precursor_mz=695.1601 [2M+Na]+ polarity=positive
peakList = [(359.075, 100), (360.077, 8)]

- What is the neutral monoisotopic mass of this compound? 336.0856
- Chemical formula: C15H14F2N4OS
- Label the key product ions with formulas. 359.075 C15H14F2N4NaOS+
- MS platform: Bruker timsTOF Pro 2
- Energy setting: 60 eV
- Collision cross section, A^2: 257.8
